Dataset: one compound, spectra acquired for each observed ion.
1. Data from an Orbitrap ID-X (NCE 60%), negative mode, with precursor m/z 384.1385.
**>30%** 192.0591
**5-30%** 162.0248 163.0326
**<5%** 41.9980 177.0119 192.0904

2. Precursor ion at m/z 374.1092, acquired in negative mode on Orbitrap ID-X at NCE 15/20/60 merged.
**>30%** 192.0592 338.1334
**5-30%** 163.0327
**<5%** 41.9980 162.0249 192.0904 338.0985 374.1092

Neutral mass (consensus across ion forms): 339.1403 from 384.1385 as [M+HCOO]-; 339.1398 from 374.1092 as [M+Cl]-
Formula	C19H21N3OS
Fragments	from the [M+HCOO]- precursor, 41.9980 CNO-
Smiles	CCC(C(=O)NCCc1ncc(-c2cccs2)[nH]1)c1ccccc1
